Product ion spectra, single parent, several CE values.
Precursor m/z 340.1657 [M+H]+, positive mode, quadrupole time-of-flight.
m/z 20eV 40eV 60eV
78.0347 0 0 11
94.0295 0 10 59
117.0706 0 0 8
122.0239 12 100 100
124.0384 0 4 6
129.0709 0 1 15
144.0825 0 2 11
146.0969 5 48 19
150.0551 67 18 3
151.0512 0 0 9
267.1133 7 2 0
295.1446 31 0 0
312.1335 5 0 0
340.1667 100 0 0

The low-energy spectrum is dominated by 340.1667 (C19H22N3O3+), the high-energy spectrum by 122.0239 (C6H4NO2+).
fragments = 295.1446 C18H19N2O2+; 150.0551 C8H8NO2+; 146.0969 C10H12N+; 144.0825 C10H10N+; 129.0709 C10H9+; 122.0239 C6H4NO2+; 94.0295 C5H4NO+; 78.0347 C5H4N+
formula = C19H21N3O3
smiles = CCOc1ccc(C(=O)N2CCC(C(N)=O)(c3ccccc3)C2)cn1
